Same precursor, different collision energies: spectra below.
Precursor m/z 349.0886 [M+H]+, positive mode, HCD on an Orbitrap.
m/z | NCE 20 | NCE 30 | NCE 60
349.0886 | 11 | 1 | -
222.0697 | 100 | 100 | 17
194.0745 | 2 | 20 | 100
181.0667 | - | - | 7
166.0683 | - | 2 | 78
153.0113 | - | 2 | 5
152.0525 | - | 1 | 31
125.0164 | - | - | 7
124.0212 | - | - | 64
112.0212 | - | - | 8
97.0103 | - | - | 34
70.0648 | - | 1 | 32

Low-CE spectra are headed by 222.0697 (C10H12N3OS+); high-CE spectra are headed by 194.0745 (C9H12N3S+).
Formula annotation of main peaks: 222.0697 C10H12N3OS+, 194.0745 C9H12N3S+, 70.0648 C4H8N+. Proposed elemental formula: C16H17ClN4OS. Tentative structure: O=C(CSc1ccc(N2CCCC2)nn1)Nc1ccc(Cl)cc1. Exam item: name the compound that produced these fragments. N~1~-(4-CHLOROPHENYL)-2-{[6-(1-PYRROLIDINYL)-3-PYRIDAZINYL]SULFANYL}ACETAMIDE.
